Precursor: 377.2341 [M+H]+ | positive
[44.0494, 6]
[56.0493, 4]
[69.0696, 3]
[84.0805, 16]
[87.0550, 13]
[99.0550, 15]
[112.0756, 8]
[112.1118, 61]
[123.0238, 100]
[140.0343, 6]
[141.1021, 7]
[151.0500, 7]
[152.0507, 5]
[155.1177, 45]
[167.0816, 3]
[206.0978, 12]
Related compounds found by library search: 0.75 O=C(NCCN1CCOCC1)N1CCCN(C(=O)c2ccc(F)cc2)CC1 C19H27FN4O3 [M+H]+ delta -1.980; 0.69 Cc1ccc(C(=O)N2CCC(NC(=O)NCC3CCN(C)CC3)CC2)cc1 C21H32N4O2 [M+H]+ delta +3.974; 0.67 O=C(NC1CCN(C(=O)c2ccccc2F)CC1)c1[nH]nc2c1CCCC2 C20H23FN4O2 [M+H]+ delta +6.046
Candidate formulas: C20H29FN4O2 (-1.7 ppm), C13H26F2N10O (+2.4 ppm), C15H32N6O3S (+3.1 ppm), C13H29FN10S (-3.5 ppm); 21 CHNOPSFCl formulas within 5 ppm
State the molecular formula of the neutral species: C20H29FN4O2
Output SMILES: O=C(NCCN1CCCCC1)NC1CCN(C(=O)c2ccccc2F)CC1
Instrument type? Orbitrap ID-X
Which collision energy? NCE 60
